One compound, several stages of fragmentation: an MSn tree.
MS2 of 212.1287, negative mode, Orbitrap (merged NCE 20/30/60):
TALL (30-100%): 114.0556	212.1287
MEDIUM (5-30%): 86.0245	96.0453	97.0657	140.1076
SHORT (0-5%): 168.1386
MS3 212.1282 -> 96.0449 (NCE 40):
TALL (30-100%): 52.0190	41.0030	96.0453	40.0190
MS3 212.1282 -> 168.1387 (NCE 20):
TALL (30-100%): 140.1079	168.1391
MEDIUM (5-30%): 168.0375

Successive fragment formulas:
C11H18NO3- -(C6H12O2)-> C5H6NO-
C11H18NO3- -(CO2)-> C10H18NO-
Q: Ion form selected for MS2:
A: [M-H]-
Q: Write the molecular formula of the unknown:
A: C11H19NO3
Q: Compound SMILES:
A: C1CC(NC(=O)CC(C)(C)C)(C(=O)O)C1
